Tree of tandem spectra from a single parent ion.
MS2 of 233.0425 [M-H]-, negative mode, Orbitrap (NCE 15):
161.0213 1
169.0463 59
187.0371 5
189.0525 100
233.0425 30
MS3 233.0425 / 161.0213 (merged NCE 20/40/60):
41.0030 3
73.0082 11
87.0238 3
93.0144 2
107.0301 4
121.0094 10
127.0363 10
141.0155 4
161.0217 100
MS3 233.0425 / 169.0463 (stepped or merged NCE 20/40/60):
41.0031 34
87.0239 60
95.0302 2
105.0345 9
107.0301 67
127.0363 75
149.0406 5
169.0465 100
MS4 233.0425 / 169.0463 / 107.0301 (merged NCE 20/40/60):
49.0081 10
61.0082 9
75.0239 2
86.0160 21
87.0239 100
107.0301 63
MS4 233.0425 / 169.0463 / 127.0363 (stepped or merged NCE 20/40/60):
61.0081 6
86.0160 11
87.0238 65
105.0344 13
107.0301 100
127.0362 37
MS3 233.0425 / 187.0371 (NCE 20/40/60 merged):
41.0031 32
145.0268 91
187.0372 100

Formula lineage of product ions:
C10H8F3O3-, minus FH5O3 gives C10H3F2-
C10H8F3O3-, minus CHFO2 gives C9H7F2O-, minus C2H3FO gives C7H4F-
C10H8F3O3-, minus CHFO2 gives C9H7F2O-, minus C2H2O gives C7H5F2-
C10H8F3O3-, minus CH2O2 gives C9H6F3O-
Candidate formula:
C10H9F3O3
Structure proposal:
CC(O)(C(=O)O)c1cccc(C(F)(F)F)c1
Identify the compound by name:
2-hydroxy-2-[3-(trifluoromethyl)phenyl]propanoic acid
